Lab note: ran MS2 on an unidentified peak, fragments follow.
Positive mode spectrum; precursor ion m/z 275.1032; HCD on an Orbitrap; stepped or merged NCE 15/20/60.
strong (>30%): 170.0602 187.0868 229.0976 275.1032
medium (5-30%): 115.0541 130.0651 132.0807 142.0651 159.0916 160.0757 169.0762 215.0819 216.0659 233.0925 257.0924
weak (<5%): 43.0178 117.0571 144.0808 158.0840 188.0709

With [M+H]+ as the ion type, we get M = 275.1032 - 1.0073 = 274.0959.
Candidate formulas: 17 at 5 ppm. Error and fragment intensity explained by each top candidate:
C7H20ClN4O3P -0.8 ppm, 51%
C6H16ClFN6O3 +1.0 ppm, 80%
C14H14N2O4 +2.1 ppm, 100%
Fragment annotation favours C14H14N2O4, with a +2.1 ppm error and RDBE of 9.
Fragment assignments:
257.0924 C14H13N2O3+, loss of water (H2O)
233.0925 C12H13N2O3+, loss of ketene (C2H2O)
229.0976 C13H13N2O2+, loss of formic acid (or H2O + CO) (CH2O2)
215.0819 C12H11N2O2+, loss of C2H4O2
187.0868 C11H11N2O+, loss of C3H4O3
170.0602 C11H8NO+, loss of C3H7NO3
169.0762 C11H9N2+, loss of C3H6O4
Explained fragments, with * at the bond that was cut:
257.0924 *C(=O)C(Cc1c[nH]c2ccccc(=O)c12)NC(C)=O
233.0925 *NC(Cc1c[nH]c2ccccc(=O)c12)C(=O)O
229.0976 *C(Cc1c[nH]c2ccccc(=O)c12)NC(C)=O
187.0868 *NC(*)Cc1c[nH]c2ccccc(=O)c12
Chemotaxonomic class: Carboxylic acids and derivatives / Amino acids, peptides, and analogues
The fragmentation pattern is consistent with CC(=O)NC(Cc1c[nH]c2ccccc(=O)c12)C(=O)O, formula C14H14N2O4.
